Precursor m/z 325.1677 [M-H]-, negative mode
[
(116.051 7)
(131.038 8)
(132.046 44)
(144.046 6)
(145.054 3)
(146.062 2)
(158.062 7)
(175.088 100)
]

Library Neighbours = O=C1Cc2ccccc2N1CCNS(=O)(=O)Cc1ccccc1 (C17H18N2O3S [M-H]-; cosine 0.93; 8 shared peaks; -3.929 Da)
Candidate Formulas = C18H22N4O2 (+2.1 ppm), C10H27ClN8S (-5.6 ppm), C11H27FN6S2 (+8.3 ppm); 33 CHNOPSFCl formulas within 10 ppm
Formula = C18H22N4O2
Rdbe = 10
Groups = amide, lactam, benzene ring, pyrazole
Smiles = Cc1nn(C)c(C)c1CC(=O)NCCN1C(=O)Cc2ccccc21
Instrument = Bruker timsTOF Pro 2
Collision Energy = 40 eV
Ccs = 179.6
